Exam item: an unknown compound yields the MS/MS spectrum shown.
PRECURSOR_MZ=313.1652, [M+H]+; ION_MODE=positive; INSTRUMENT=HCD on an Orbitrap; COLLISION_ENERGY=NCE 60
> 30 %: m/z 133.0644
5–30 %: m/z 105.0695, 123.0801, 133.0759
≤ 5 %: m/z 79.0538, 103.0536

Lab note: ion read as [M+H]+, so M = 313.1652 - 1.0073 = 312.1579 Da.
Formula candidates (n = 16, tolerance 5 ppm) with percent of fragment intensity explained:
C12H21ClN8 +0.5 ppm, 94%
C17H20N4O2 -2.2 ppm, 100%
C10H17FN10O +2.7 ppm, 100%
Parsimony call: C17H20N4O2 (-2.2 ppm, RDBE 10) beats C10H17FN10O, which covers the fragments equally but needs more heteroatom kinds.
Main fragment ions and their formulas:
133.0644 C9H9O+, loss of C8H12N4O
105.0695 C8H9+, loss of C9H12N4O2
103.0536 C8H7+, loss of C9H14N4O2
Substructure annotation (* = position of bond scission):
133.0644 *C(=O)c1ccc(C)c(C)c1
105.0695 *c1ccc(C)c(C)c1
103.0536 *c1ccc(C)c(C)c1
Result: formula C17H20N4O2, SMILES Cc1ccc(C(=O)NCCCNC(=O)c2cnccn2)cc1C
